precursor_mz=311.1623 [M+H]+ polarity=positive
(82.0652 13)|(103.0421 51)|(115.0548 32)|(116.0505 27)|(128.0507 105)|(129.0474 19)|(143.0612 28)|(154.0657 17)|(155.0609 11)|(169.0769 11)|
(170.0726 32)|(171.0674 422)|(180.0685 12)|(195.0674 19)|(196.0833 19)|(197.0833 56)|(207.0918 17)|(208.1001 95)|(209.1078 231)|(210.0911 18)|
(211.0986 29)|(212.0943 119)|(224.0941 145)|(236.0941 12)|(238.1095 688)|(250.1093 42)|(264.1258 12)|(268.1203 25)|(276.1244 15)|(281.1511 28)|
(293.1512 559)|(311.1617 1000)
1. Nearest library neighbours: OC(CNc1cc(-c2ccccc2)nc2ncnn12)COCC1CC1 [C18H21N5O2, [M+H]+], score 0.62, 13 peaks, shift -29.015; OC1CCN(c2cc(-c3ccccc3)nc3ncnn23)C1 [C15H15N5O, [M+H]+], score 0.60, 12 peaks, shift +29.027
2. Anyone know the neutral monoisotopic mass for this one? 310.1542
3. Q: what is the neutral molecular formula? C16H18N6O
4. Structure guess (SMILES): n1c(-c2ccccc2)cc(N2CCNC(CO)C2)n2ncnc12
5. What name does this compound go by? (4-{5-phenyl-[1,2,4]triazolo[1,5-a]pyrimidin-7-yl}piperazin-2-yl)methanol
6. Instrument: Bruker timsTOF Pro 2
7. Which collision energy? stepped 20/40/60 eV
8. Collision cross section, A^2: 177.8
